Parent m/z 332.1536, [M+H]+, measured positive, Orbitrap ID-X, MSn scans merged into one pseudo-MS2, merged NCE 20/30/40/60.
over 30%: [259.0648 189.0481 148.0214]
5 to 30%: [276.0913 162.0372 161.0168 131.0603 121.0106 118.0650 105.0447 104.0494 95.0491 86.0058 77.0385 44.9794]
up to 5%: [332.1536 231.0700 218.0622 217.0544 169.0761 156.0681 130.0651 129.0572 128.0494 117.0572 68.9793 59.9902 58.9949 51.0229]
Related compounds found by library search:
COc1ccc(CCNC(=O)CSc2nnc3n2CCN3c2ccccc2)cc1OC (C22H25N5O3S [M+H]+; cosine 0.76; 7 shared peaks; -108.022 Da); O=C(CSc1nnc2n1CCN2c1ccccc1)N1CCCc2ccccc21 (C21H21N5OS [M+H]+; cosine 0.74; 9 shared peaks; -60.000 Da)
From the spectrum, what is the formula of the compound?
C16H21N5OS
Which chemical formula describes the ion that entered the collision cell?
C16H22N5OS+
Characteristic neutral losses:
C4H8 (butene) to 276.0913
Note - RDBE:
9
Translate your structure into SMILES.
c1cccc(N2CCn3c(SCC(=O)NC(C)(C)C)nnc32)c1
